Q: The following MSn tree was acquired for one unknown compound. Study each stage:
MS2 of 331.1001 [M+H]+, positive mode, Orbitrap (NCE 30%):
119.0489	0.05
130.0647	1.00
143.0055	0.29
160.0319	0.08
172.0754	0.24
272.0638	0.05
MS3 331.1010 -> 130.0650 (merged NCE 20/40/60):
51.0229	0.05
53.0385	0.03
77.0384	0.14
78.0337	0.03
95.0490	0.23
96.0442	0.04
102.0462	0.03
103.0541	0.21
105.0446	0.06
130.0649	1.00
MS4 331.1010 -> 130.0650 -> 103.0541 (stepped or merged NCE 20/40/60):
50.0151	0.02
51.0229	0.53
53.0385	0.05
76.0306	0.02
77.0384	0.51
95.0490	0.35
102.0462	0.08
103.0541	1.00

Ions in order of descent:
C18H17ClFN2O+ -(C9H9ClFNO)-> C9H8N+ -(CHN)-> C8H7+
Which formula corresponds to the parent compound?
C18H16ClFN2O
Which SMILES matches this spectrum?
c1c(CCC(=O)NCc2ccc(F)c(Cl)c2)ccc2[nH]ccc12
So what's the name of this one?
N-[(3-CHLORO-4-FLUOROPHENYL)METHYL]-3-(1H-INDOL-5-YL)PROPANAMIDE
